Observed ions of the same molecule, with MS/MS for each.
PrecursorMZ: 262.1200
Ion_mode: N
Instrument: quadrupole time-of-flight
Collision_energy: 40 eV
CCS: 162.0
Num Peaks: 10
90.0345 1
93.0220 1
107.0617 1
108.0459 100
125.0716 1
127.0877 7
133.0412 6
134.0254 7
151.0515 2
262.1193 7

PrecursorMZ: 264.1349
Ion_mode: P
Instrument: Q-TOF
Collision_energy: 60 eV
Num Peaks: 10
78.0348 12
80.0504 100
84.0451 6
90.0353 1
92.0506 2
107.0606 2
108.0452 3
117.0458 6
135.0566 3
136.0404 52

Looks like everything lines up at 263.1273 from 262.1200 as [M-H]-; 263.1276 from 264.1349 as [M+H]+ neutral.
- Provide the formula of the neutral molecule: C13H17N3O3
- Annotated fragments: from the [M+H]+ precursor, 136.0404 C7H6NO2+, 117.0458 C7H5N2+, 84.0451 C4H6NO+, 80.0504 C5H6N+, 78.0348 C5H4N+
- SMILES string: Cc1ccnc(O)c1C(=O)NC1CCNC(=O)CC1
